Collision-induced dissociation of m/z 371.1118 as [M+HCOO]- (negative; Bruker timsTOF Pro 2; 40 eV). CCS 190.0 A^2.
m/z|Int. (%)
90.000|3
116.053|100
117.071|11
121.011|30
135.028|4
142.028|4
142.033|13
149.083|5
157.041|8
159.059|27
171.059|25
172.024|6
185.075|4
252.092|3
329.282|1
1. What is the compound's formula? C15H22N2O2S2
2. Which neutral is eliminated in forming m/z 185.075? C8H10O3S
3. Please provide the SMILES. O=C(NCCS(=O)Cc1ccccc1)NC1CCCSC1
